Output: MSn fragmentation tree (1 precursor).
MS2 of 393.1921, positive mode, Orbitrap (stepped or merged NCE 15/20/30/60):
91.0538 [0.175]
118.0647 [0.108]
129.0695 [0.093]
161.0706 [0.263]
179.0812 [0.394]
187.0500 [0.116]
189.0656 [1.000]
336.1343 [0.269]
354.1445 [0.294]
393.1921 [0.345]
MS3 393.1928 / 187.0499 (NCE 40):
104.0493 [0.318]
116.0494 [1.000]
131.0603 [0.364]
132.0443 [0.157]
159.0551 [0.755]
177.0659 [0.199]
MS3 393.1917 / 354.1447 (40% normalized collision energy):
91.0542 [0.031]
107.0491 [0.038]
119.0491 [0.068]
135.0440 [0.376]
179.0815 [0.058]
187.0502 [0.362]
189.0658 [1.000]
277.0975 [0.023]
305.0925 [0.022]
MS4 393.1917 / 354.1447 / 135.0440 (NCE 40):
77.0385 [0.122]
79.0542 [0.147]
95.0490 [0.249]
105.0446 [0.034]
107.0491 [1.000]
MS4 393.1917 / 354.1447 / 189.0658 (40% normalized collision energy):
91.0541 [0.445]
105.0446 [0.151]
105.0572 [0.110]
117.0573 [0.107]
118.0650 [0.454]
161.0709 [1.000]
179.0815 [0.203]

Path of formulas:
C22H25N4O3+, minus C12H18N2O gives C10H7N2O2+
Which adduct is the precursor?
[M+H]+
Empirical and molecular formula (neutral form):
C22H24N4O3
Enter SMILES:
O=C(NC1CC1)c1ccc(CN(C)C(=O)c2cccc(N3CCNC3=O)c2)cc1
